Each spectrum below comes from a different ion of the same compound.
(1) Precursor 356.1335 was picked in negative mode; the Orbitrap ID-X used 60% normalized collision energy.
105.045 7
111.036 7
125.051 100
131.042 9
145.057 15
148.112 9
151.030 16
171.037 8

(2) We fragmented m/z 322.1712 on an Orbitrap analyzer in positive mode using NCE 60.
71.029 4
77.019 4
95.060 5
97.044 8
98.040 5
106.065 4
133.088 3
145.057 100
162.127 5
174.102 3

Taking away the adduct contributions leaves 321.1641 from 356.1335 as [M+Cl]-, 321.1639 from 322.1712 as [M+H]+.
FORMULA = C17H21F2N3O
FRAGMENTS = from the [M+Cl]- precursor, 148.112 C10H14N-, 145.057 C6H7F2N2-, 131.042 C5H5F2N2-, 125.051 C6H6FN2-, 105.045 C6H5N2-
SMILES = CCC(C)c1ccc(NC(=O)Cn2nc(C(F)F)cc2C)cc1
NAME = N-(4-sec-butylphenyl)-2-[3-(difluoromethyl)-5-methyl-1H-pyrazol-1-yl]acetamide
